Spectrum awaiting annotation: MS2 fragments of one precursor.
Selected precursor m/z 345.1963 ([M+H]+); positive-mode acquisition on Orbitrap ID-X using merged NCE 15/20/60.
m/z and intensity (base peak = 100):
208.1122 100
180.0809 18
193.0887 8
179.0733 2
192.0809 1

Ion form [M+H]+; neutral M computed as 345.1963 - 1.0073 = 344.1890.
Of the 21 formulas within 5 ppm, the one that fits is C23H24N2O (+0.5 ppm, RDBE 13).
Main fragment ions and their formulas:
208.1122 C15H14N+, loss of C8H11NO
193.0887 C14H11N+, loss of C9H14NO
180.0809 C13H10N+, loss of C10H15NO
Fragment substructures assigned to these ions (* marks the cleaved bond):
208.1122 *Cc1ccc2c(c1)c1ccccc1n2CC
193.0887 *c1ccc2c(c1)c1ccccc1n2CC
The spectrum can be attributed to HLCL-61, C23H24N2O, CCn1c2ccccc2c2cc(CNCc3ccccc3OC)ccc21.
